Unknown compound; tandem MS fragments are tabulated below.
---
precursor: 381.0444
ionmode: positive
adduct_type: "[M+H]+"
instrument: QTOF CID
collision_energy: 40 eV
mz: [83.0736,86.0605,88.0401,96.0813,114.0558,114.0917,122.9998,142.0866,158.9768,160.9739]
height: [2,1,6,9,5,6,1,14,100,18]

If [M+H]+ is correct, the neutral compound is 381.0444 - 1.0073 = 380.0371 Da.
Taking C14H18Cl2N2O4S from the 199 candidates at 10 ppm (+1.8 ppm error, RDBE 6).
My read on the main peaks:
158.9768 C7H5Cl2+, loss of C7H14N2O4S
142.0866 C7H12NO2+, loss of C7H7Cl2NO2S
114.0917 C6H12NO+, loss of C8H7Cl2NO3S
114.0558 C5H8NO2+, loss of C9H11Cl2NO2S
96.0813 C6H10N+, loss of C8H9Cl2NO4S
88.0401 C3H6NO2+, loss of C11H13Cl2NO2S
For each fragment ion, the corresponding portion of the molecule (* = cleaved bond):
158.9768 *Cc1c(Cl)cccc1Cl
142.0866 *C1CCN(CC(=O)O)CC1
96.0813 *CN1CCC(*)CC1
Confirmed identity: 2-{4-[(2,6-dichlorophenyl)methanesulfonamido]piperidin-1-yl}acetic acid, C14H18Cl2N2O4S, O=C(O)CN1CCC(NS(=O)(=O)Cc2c(Cl)cccc2Cl)CC1
